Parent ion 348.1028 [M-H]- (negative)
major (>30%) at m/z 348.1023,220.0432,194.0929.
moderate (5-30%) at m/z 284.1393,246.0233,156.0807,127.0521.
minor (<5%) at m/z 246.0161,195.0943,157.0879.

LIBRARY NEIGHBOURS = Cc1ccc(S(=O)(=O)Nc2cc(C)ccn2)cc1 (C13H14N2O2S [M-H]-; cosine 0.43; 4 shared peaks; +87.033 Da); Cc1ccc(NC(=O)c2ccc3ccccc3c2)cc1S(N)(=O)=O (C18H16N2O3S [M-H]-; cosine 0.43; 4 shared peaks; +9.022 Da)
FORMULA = C16H19N3O4S
SMILES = CCNC(=O)CNC(=O)c1ccn(S(=O)(=O)c2ccc(C)cc2)c1
NAME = N-ethyl-2-{[1-(4-methylbenzenesulfonyl)-1H-pyrrol-3-yl]formamido}acetamide
INSTRUMENT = Bruker timsTOF Pro 2
COLLISION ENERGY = 20 eV
CCS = 187.9
